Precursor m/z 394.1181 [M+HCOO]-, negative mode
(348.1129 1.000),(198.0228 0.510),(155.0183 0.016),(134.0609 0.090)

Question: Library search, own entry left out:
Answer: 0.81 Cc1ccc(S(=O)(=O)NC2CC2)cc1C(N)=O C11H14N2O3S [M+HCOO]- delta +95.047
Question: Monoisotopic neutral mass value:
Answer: 349.1209
Question: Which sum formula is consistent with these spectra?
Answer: C15H19N5O3S
Question: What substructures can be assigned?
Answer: amide; sulfonamide; benzene ring; pyrrolidine
Question: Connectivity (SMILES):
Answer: Cc1ccc(S(=O)(=O)N2CCCC2c2nncn2C)cc1C(N)=O
Question: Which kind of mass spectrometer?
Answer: Bruker timsTOF Pro 2
Question: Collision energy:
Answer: stepped 20/40/60 eV
Question: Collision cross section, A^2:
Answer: 184.8
